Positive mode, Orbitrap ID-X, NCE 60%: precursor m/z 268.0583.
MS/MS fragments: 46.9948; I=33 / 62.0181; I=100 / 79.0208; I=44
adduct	[M+Na]+
candidate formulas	C13H11NO4 (+1.1 ppm), C6H17ClN3O3P (-2.1 ppm), C7H17Cl2N3O2 (-2.9 ppm), C10H12FNO5 (-3.6 ppm), C8H12ClN5O2 (+4.6 ppm); 9 CHNOPSFCl formulas within 5 ppm
formula	C13H11NO4
